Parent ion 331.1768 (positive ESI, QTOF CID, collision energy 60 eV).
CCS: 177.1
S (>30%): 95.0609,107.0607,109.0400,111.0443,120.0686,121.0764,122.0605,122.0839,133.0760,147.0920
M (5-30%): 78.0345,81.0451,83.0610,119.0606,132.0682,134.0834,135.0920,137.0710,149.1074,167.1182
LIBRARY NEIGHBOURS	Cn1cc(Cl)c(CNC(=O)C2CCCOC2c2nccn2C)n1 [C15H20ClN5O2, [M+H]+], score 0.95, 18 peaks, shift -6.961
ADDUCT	[M+H]+
CANDIDATE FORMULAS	C17H22N4O3 (+1.0 ppm), C11H23N8O2P (+4.1 ppm), C9H23FN6O6 (+9.7 ppm); 41 CHNOPSFCl formulas within 10 ppm
FORMULA	C17H22N4O3
GROUPS	amide, methoxy, pyridine, imidazole
NAME	(2R,3R)-N-[(5-methoxypyridin-2-yl)methyl]-2-(1-methyl-1H-imidazol-2-yl)oxane-3-carboxamide
SMILES	COc1ccc(CNC(=O)C2CCCOC2c2nccn2C)nc1
